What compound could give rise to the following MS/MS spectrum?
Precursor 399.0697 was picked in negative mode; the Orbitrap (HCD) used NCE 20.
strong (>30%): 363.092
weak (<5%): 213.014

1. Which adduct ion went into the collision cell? [M+Cl]-
2. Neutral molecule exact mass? 364.1010
3. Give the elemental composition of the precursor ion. C16H14ClF6N2O-
4. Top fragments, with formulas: 363.092 C16H13F6N2O-; 213.014 C8H3F6-
5. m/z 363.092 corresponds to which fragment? C16H13F6N2O-
6. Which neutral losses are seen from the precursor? ClH (hydrogen chloride) to 363.092
7. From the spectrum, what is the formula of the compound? C16H14F6N2O
8. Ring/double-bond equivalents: 8
9. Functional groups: amide; benzene ring; trifluoromethyl
10. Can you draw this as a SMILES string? O=C(NCCCn1cccc1)c1cc(C(F)(F)F)cc(C(F)(F)F)c1
